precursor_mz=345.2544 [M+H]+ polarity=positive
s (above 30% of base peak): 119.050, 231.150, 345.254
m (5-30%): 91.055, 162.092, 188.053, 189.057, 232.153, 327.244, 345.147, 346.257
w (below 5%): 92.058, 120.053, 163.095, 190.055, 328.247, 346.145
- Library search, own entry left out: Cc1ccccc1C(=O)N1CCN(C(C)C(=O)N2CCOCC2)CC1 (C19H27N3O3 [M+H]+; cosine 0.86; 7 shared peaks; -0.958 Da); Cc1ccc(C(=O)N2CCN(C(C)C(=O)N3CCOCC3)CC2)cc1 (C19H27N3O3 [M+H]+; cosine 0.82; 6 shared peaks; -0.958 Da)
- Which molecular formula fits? C21H32N2O2
- Fragment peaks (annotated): 327.244 C21H31N2O+; 231.150 C14H19N2O+; 162.092 C10H12NO+; 119.050 C8H7O+; 91.055 C7H7+
- List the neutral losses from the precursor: H2O (water) to 327.244
- Give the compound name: 3-{[2-(2-hydroxy-2-methylcyclohexyl)pyrrolidin-1-yl]methyl}-N,N-dimethylbenzamide
- Enter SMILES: CN(C)C(=O)c1cccc(CN2CCCC2C2CCCCC2(C)O)c1
- MS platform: Bruker timsTOF Pro 2
- Energy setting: 20/40/60 eV combined
- Collision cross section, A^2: 181.0
